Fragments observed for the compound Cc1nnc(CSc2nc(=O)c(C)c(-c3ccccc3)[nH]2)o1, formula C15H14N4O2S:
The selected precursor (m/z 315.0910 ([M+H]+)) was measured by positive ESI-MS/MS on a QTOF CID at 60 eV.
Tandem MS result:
M/Z	I	Ion
77.039	160	C6H5+
85.970	145
91.055	429
103.055	170
105.034	238
115.055	1000
117.070	564
118.068	183
130.066	357
158.061	224
200.017	200	C11H6NOS+
217.044	181	C11H9N2OS+
Collision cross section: 168.6
